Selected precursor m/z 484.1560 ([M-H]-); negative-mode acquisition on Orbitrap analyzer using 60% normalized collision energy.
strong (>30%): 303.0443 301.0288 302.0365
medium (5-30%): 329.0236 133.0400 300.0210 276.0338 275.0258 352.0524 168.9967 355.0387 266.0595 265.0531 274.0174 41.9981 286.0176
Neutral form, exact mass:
485.1630
Possible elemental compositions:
C24H25ClFN5O3 (+0.6 ppm), C18H27ClF3N5O5 (-4.1 ppm), C18H28N7O5PS (+4.6 ppm), C21H25F2N3O8 (+4.8 ppm); 154 CHNOPSFCl formulas within 5 ppm
What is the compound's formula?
C24H25ClFN5O3
Chemical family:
Diazanaphthalenes / Benzodiazines
Canonical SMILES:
CN(C)CC=CC(=O)Nc1cc2c(Nc3ccc(F)c(Cl)c3)ncnc2cc1OC1CCOC1
Compound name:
Afatinib
